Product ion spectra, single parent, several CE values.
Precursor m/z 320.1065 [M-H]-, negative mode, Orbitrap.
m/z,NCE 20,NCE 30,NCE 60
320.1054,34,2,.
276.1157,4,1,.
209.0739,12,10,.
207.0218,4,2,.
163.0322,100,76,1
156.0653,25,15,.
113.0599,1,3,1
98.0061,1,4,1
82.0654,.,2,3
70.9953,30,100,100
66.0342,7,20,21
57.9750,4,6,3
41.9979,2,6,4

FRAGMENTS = 209.0739 C10H13N2OS-, 163.0322 C8H7N2S-, 156.0653 C7H10NO3-
FORMULA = C15H19N3O3S
NAME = EiM08-09945
SMILES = Cc1nc(-n2cccc2)sc1C(=O)NC(CC(C)C)C(=O)O
